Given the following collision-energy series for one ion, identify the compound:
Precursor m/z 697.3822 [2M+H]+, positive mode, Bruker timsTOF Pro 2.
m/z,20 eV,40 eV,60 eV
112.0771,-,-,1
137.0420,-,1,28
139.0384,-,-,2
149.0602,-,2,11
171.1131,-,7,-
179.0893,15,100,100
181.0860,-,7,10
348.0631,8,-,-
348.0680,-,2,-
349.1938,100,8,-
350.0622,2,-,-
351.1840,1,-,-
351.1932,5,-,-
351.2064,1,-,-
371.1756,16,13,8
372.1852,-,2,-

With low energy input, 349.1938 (C19H29N2O2S+) is the prominent product ion; with high energy input, 179.0893 (C11H15S+) is.
Identify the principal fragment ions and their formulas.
349.1938 C19H29N2O2S+, 179.0893 C11H15S+, 137.0420 C8H9S+
What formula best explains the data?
C19H28N2O2S
Structure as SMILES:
CC(=O)N1CCC(C(=O)NC(C)c2ccc(SC(C)C)cc2)CC1
